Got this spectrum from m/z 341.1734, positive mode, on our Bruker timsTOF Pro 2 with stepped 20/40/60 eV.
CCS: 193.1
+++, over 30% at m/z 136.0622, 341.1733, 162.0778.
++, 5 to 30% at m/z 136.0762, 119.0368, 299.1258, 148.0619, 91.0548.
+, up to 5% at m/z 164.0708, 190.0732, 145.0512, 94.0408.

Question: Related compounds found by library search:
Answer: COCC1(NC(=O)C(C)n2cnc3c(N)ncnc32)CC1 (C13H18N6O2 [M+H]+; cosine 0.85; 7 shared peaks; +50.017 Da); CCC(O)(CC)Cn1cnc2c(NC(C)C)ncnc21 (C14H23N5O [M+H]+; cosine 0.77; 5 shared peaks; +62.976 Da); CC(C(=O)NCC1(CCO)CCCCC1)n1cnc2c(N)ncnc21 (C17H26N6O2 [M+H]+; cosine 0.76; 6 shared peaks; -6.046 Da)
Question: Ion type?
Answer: [M+H]+
Question: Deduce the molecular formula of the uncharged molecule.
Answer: C17H20N6O2
Question: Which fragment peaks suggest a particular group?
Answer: 136.0622 = protonated adenine
Question: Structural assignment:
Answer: CC(C)Oc1cccc(NC(=O)C(C)n2cnc3c(N)ncnc32)c1
